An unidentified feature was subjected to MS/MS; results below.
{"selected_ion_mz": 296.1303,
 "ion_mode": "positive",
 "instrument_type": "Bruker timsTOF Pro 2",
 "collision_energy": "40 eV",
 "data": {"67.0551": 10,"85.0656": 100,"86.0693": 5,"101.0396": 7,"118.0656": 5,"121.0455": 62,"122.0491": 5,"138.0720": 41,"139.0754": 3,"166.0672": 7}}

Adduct [M+H]+ -> M = 296.1303 - 1.0073 = 295.1230 Da
Formula: C15H18FNO4, +3.5 ppm, RDBE 7 (one of 25 candidates at 10 ppm).
Here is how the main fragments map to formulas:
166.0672 C9H9FNO+, loss of C6H10O3
138.0720 C8H9FN+, loss of C7H10O4
121.0455 C8H6F+, loss of C7H13NO4
118.0656 C8H8N+, loss of C7H11FO4
85.0656 C5H9O+, loss of C10H10FNO3
67.0551 C5H7+, loss of C10H12FNO4
Fragment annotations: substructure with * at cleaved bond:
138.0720 *NCC(*)c1ccc(F)cc1
121.0455 *CC(*)c1ccc(F)cc1
85.0656 *C1CCCCO1
We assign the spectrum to 2-(4-fluorophenyl)-3-[(oxan-2-yl)formamido]propanoic acid, formula C15H18FNO4, SMILES O=C(NCC(C(=O)O)c1ccc(F)cc1)C1CCCCO1.
